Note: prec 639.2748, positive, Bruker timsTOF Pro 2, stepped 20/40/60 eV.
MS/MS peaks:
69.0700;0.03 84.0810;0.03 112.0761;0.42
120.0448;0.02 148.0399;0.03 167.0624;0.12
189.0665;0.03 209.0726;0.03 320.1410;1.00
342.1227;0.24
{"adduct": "[2M+H]+", "neutral_mass": "319.1332", "formula": "C16H18FN3O3", "fragments": "320.1410 C16H19FN3O3+; 209.0726 C10H10FN2O2+; 112.0761 C6H10NO+; 84.0810 C5H10N+; 69.0700 C5H9+", "groups": "lactam; benzene ring; aryl fluoride", "smiles": "O=C1CCCCC(Cc2nc(COc3ccccc3F)no2)N1"}
